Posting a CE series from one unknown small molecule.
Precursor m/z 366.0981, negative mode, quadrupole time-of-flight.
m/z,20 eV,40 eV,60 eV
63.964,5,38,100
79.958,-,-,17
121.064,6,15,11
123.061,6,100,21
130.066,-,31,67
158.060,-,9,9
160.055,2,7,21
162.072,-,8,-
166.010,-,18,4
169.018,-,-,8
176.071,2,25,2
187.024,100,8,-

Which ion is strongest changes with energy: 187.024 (C8H8FO2S-) at the low end, 63.964 (O2S-) at the high end.
Question: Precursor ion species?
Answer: [M-H]-
Question: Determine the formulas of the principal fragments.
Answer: 187.024 C8H8FO2S-, 160.055 C10H7FN-, 130.066 C9H8N-, 123.061 C8H8F-, 79.958 O3S-, 63.964 O2S-
Question: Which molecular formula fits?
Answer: C18H19F2NO3S
Question: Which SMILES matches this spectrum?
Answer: Cc1ccc(CS(=O)(=O)N2CC(O)CC2c2cccc(F)c2)c(F)c1
Question: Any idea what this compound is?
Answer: 1-[(2-fluoro-4-methylphenyl)methanesulfonyl]-5-(3-fluorophenyl)pyrrolidin-3-ol
